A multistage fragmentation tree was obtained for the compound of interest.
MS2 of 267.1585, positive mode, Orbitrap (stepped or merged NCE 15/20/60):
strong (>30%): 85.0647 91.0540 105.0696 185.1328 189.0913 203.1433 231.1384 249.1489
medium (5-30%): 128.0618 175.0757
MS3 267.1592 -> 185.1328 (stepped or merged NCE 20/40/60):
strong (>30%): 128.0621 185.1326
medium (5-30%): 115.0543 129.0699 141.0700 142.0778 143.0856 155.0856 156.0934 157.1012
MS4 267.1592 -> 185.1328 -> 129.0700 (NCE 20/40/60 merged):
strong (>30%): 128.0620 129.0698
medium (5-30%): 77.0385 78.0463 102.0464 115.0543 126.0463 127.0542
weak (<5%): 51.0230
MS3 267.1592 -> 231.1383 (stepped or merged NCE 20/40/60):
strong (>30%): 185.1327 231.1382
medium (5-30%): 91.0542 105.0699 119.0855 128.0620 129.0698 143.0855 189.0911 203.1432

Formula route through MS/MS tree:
C15H23O4+ -(CH6O4)-> C14H17+ -(C4H8)-> C10H9+
C15H23O4+ -(H4O2)-> C15H19O2+
Adduct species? [M+H]+
Assigned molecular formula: C15H22O4
Class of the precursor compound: Terpene lactones
Give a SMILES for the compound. C12C(=C)C(=O)OC1CC(C)=C(C(C)CCCO)C2O
Compound: britannilactone
